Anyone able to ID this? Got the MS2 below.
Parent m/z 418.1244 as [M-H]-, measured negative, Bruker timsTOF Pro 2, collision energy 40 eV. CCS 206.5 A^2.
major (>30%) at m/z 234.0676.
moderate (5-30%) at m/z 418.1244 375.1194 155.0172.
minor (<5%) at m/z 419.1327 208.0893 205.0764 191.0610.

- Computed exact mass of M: 419.1304
- Identify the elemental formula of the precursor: C23H20N3O3S-
- Can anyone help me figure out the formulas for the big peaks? 234.0676 C14H8N3O-, 208.0893 C13H10N3-, 191.0610 C13H7N2-, 155.0172 C7H7O2S-
- Fragment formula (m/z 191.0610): C13H7N2-
- Which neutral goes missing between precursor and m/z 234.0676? C9H12O2S
- What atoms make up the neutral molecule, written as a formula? C23H21N3O3S
- How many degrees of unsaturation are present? 15
- What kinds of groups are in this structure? amide; sulfone; benzene ring; imidazole
- What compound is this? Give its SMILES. CCc1ccc(S(C)(=O)=O)cc1C(=O)Nc1ccc(-c2nc3ccccc3[nH]2)cc1
